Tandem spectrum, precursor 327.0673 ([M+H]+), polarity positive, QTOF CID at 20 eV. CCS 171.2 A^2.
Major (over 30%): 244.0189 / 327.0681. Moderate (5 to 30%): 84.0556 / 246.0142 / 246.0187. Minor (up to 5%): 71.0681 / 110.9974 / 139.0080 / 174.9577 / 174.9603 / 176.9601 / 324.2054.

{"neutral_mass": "326.0604", "precursor_ion": "C13H16ClN4O2S+", "fragments": "244.0189 C10H11ClNO2S+, 84.0556 C3H6N3+", "formula": "C13H15ClN4O2S", "rdbe": "8", "groups": "sulfonamide; benzene ring; pyrrolidine; aryl chloride", "name": "3-[1-(4-chlorobenzenesulfonyl)pyrrolidin-2-yl]-4-methyl-4H-1,2,4-triazole", "smiles": "Cn1cnnc1C1CCCN1S(=O)(=O)c1ccc(Cl)cc1"}
